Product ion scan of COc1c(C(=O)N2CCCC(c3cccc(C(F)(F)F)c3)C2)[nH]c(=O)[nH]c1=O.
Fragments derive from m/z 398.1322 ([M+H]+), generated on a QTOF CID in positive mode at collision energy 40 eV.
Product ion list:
Major (30-100%): 230.1164; 169.0250 [C6H5N2O4+]; 126.0067
Moderate (5-30%): 287.1199; 227.0990; 210.1089 [C12H14F2N+]; 208.0941; 112.0037
